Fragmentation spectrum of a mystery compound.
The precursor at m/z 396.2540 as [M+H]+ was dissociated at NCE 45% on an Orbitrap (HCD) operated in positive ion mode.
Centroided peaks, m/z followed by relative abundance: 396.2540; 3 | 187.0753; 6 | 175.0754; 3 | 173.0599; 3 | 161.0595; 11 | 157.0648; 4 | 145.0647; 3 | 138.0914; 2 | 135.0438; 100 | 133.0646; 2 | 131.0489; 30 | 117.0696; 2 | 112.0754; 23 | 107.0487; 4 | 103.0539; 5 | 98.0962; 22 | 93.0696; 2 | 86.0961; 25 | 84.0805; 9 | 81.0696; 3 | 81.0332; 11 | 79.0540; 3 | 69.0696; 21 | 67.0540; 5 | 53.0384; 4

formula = C25H33NO3
name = Piperchabamide c
smiles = O=C(C=CC=CCCCCCCC=Cc1ccc2c(c1)OCO2)N1CCCCC1
main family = Piperaceae
